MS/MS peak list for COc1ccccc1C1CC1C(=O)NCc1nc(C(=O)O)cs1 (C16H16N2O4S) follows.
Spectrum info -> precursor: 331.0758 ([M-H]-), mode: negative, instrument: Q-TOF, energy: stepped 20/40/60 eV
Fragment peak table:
big peaks (30-100%)	113.017 287.086
mid-size peaks (5-30%)	111.002 112.010 246.059
small peaks (0-5%)	70.983 125.017 127.033 214.088 331.076
